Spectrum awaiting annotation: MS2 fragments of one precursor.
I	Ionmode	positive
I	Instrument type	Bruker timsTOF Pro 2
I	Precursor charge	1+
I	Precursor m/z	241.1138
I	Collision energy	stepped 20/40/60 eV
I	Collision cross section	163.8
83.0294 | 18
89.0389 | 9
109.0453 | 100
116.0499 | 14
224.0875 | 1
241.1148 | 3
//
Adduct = [M+H]+
Formula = C15H13FN2
Groups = secondary amine, nitrile, benzene ring, aryl fluoride
Name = 4-({[(3-fluorophenyl)methyl]amino}methyl)benzonitrile
Smiles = N#Cc1ccc(CNCc2cccc(F)c2)cc1
